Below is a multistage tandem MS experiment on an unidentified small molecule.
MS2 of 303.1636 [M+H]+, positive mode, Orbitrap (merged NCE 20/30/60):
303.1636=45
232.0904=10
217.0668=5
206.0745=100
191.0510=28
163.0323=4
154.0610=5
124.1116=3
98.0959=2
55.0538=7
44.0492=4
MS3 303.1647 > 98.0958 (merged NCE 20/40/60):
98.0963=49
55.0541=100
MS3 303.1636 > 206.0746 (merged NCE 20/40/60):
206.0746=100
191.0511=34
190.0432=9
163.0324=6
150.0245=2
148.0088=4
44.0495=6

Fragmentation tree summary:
C16H23N4S+ -(C10H11N3S)-> C6H12N+
C16H23N4S+ -(C6H11N)-> C10H12N3S+
{"formula": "C16H22N4S", "smiles": "C1CCC1N1CCN(c2ncnc3sc(CC)cc23)CC1"}
